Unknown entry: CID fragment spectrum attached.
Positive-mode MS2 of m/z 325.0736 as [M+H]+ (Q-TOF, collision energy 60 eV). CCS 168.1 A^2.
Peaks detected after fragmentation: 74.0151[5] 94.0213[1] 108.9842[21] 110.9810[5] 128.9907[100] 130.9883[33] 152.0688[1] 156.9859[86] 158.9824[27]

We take [M+H]+, so the intact neutral weighs 325.0736 - 1.0073 = 324.0663 Da.
Of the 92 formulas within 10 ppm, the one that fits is C13H13ClF4N2O (+3.3 ppm, RDBE 6).
Main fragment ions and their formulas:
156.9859 C7H3ClFO+, loss of C6H11F3N2
128.9907 C6H3ClF+, loss of C7H11F3N2O
108.9842 C6H2Cl+, loss of C7H12F4N2O
74.0151 C6H2+, loss of C7H12ClF4N2O
Cleavage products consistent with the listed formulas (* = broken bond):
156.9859 *C(=O)c1ccc(Cl)cc1F
128.9907 *c1ccc(Cl)cc1F
108.9842 *c1ccc(Cl)cc1*
Assigned: 1-(4-chloro-2-fluorobenzoyl)-6-(trifluoromethyl)piperidin-3-amine / C13H13ClF4N2O / NC1CCC(C(F)(F)F)N(C(=O)c2ccc(Cl)cc2F)C1
